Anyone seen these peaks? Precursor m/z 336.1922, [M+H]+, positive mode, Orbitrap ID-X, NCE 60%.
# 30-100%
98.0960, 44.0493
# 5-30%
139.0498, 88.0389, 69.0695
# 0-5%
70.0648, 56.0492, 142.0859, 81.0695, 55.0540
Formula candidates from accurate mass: C17H25N3O4 (+1.2 ppm), C14H26FN3O5 (-2.2 ppm), C15H30NO5P (-3.7 ppm); 13 CHNOPSFCl formulas within 5 ppm
Which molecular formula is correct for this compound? C17H25N3O4
Precursor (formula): C17H26N3O4+
What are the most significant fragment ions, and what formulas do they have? 139.0498 C6H7N2O2+; 98.0960 C6H12N+; 88.0389 C3H6NO2+; 69.0695 C5H9+; 44.0493 C2H6N+
What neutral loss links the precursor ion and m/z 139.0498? C11H19NO2
How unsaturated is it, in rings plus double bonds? 7
Compound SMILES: CC(C)(C)OC(=O)N1CCCC(COc2cc(C(N)=O)ccn2)C1
